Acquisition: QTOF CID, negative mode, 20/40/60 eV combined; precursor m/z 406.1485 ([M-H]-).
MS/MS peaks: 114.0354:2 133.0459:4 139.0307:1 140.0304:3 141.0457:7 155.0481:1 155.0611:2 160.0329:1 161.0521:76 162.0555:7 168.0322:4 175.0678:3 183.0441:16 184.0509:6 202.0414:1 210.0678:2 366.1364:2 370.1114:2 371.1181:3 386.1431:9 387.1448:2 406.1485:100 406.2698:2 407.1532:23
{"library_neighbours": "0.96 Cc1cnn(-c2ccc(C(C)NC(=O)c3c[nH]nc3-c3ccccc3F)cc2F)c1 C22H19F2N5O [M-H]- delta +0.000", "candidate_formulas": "C22H19F2N5O (0.0 ppm), C18H27F2NO5S (-5.0 ppm), C23H28Cl2FN (-6.2 ppm); 132 CHNOPSFCl formulas within 10 ppm", "formula": "C22H19F2N5O", "smiles": "Cc1nccn1-c1ccc(C(C)NC(=O)c2c[nH]nc2-c2ccccc2F)cc1F"}
